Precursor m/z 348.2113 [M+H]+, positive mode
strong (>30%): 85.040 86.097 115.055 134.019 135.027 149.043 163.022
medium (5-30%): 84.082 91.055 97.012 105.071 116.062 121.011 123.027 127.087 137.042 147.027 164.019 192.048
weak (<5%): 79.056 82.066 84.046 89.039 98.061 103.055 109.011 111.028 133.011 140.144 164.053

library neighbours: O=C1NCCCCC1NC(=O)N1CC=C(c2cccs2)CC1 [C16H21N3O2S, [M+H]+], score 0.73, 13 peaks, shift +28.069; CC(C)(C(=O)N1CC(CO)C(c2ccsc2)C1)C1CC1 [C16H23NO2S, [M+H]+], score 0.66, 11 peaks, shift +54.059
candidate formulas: C19H29N3OS (+2.6 ppm), C18H34ClNOS (-2.7 ppm), C17H31FNO3P (+4.2 ppm), C13H29ClF3N5 (-6.7 ppm); 27 CHNOPSFCl formulas within 10 ppm
formula: C19H29N3OS
smiles: CC(C)(CNC(=O)N1CC=C(c2cccs2)CC1)N1CCCCC1
instrument: Bruker timsTOF Pro 2
collision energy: 60 eV
ccs: 190.2
